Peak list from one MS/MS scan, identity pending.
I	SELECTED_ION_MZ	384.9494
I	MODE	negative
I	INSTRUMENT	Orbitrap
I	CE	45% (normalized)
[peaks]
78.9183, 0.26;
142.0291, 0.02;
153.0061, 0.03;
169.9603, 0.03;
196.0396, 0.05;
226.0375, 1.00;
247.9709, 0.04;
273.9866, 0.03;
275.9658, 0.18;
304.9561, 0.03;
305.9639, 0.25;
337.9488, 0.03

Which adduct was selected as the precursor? [M-H]-
So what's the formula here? C13H11BrN2O5S
Assigned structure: COc1ccc(S(=O)(=O)Nc2ccc(Br)cc2)cc1[N+](=O)[O-]
